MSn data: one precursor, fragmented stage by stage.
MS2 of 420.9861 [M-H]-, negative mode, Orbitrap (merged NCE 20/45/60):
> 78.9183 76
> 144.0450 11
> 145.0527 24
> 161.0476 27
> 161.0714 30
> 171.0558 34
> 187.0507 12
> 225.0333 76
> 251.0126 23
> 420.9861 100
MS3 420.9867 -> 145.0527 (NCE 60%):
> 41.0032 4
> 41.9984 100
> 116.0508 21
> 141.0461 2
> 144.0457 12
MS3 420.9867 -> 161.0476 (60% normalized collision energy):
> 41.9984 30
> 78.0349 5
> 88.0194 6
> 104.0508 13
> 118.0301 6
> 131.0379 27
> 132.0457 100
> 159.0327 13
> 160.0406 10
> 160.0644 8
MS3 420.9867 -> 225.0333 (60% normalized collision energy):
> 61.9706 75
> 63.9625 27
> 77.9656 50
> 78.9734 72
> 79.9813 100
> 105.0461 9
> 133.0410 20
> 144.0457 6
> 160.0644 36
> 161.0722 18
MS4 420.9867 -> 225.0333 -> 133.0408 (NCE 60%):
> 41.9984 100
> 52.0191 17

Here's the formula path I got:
C17H14BrN2O4S- -(C8H7BrNO3S)-> C9H7NO-
C17H14BrN2O4S- -(C8H5BrO)-> C9H9N2O3S-
Formula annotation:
C17H15BrN2O4S
Identify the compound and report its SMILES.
O=C1CCc2cc(S(=O)(=O)NC(=O)Cc3ccc(Br)cc3)ccc2N1
